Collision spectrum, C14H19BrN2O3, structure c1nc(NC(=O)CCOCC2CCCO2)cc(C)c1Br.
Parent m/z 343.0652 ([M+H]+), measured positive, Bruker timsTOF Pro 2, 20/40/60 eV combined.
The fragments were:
85.0661:10[C5H9O+] 90.0348:3[C6H4N+] 91.0423:3[C6H5N+] 108.0693:5[C6H8N2+] 142.9497:3 169.9606:29[C6H5BrN+] 186.9873:100[C6H8BrN2+] 198.9870:8[C7H8BrN2+] 212.9672:6[C7H6BrN2O+] 222.9871:13[C9H8BrN2+] 240.9981:32[C9H10BrN2O+] 343.0666:60[C14H20BrN2O3+]
